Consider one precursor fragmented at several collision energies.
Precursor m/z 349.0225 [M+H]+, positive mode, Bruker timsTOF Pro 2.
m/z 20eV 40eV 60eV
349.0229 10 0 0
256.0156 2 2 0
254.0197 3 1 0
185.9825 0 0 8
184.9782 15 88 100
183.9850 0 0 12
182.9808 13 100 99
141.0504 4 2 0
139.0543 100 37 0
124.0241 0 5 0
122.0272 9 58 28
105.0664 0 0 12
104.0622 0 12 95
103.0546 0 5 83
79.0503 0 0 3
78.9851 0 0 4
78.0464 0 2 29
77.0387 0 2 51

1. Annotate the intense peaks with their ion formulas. 182.9808 C8H8Br+; 122.0272 C3H8NO2S+; 104.0622 C8H8+; 103.0546 C8H7+; 77.0387 C6H5+
2. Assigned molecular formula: C12H17BrN2O3S
3. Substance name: 2-(3-bromo-4-methylphenyl)-N-(2-methanesulfonamidoethyl)acetamide
4. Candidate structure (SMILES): Cc1ccc(CC(=O)NCCNS(C)(=O)=O)cc1Br
